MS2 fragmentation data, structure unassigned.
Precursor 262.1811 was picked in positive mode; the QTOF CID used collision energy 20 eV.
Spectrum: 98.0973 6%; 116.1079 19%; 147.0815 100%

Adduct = [M+H]+
Formula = C16H23NO2
Smiles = Oc1cccc2c1CCCC2NC1CCCCC1O
